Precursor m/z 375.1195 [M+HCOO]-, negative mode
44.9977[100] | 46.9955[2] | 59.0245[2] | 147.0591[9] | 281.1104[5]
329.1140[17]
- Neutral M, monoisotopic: 330.1214
- Identify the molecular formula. C15H20F2N2O2S
- Detected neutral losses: CH2O2 (formic acid from the adduct) to 329.1140
- Deduced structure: CSCC(C)NC(=O)NC1CCOC1c1ccc(F)c(F)c1
- Instrument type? Orbitrap ID-X
- Collision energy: NCE 20
